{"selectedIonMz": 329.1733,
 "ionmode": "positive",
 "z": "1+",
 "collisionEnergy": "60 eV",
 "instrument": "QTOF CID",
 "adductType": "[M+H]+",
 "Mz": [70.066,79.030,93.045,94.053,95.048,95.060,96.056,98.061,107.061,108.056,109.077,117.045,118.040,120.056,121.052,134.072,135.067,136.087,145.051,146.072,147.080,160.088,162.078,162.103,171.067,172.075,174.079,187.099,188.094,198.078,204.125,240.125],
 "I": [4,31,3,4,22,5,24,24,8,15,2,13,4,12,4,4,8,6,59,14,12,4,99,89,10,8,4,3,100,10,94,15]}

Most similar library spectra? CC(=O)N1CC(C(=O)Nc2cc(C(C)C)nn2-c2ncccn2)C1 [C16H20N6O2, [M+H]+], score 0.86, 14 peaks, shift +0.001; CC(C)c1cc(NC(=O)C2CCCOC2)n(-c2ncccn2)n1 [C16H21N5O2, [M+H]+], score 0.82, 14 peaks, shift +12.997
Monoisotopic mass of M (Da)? 328.1648
Assigned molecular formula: C16H20N6O2
Please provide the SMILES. CC(C)c1cc(NC(=O)C2CC(=O)N(C)C2)n(-c2ncccn2)n1
Title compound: 1-methyl-5-oxo-N-[3-(propan-2-yl)-1-(pyrimidin-2-yl)-1H-pyrazol-5-yl]pyrrolidine-3-carboxamide
